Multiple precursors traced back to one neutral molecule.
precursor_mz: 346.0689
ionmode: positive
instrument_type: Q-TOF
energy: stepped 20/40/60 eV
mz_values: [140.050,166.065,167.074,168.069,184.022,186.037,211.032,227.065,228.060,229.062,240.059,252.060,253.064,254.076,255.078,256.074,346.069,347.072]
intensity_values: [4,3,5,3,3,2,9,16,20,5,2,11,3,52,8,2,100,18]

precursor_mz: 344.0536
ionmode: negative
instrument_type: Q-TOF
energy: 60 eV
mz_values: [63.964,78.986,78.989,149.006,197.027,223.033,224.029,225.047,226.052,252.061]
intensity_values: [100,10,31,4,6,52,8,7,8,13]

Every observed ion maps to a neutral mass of 345.0616 from 346.0689 as [M+H]+; 345.0609 from 344.0536 as [M-H]-.
Molecular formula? C16H15N3O2S2. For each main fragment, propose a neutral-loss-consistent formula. from the [M-H]- precursor, 252.061 C14H10N3S-; 224.029 C12H6N3S-; 223.033 C13H7N2S-; 78.986 CH3O2S-; 63.964 O2S-. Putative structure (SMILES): O=S1(=O)CCC(Nc2ncnc3scc(-c4ccccc4)c23)C1.
